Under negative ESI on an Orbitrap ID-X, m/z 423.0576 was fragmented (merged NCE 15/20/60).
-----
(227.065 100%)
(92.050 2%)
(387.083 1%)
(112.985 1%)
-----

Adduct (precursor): [M+Cl]-
Molecular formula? C22H16N2O3S
Key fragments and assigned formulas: 227.065 C13H11N2S-
Structure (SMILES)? O=C1c2ccccc2C2(O)N(c3ccccc3)C(=S)N(c3ccccc3)C12O
